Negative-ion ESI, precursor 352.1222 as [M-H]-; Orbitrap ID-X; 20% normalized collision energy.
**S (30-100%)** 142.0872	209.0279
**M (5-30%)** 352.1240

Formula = C17H23NO5S
Precursor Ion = C17H22NO5S-
Fragments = 209.0279 C10H9O3S-, 142.0872 C7H12NO2-
Smiles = CCS(=O)(=O)c1ccc(CC(=O)NC2(C(=O)O)CCCCC2)cc1
